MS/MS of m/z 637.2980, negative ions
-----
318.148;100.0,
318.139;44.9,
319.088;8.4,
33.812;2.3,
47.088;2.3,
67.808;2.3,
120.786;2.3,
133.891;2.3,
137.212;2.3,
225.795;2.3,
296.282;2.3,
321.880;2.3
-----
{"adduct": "[2M-H]-", "neutral_mass": "319.1532", "formula": "C16H21N3O4", "fragments": "318.148 C16H20N3O4-", "instrument": "Bruker timsTOF Pro 2", "collision_energy": "20 eV", "ccs": "258.4"}
